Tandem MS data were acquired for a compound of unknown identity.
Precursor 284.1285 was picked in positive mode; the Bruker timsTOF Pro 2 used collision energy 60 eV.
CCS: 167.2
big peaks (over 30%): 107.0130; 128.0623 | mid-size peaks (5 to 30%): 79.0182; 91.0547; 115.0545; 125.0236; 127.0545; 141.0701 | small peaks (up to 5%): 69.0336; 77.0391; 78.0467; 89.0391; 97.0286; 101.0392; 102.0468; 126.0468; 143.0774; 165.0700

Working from [M+H]+: M = 284.1285 - 1.0073 = 283.1212 Da.
My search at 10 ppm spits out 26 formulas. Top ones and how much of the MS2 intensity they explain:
C17H17NO3 +1.3 ppm, 99%
C14H18FNO4 -2.7 ppm, 89%
C11H18N5O2P +5.0 ppm, 92%
C10H14FN7O2 +6.8 ppm, 92%
C17H17NO3 accounts for the largest share of fragment intensity and is selected (+1.3 ppm, RDBE 10).
Taking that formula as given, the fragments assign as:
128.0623 C10H8+, loss of C7H10NO3
127.0545 C10H7+, loss of C7H11NO3
125.0236 C6H5O3+, loss of C11H13N
107.0130 C6H3O2+, loss of C11H15NO
79.0182 C5H3O+, loss of C12H15NO2
The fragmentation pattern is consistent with O=C(O)c1coc(CN2CC3CC2(c2ccccc2)C3)c1, formula C17H17NO3.
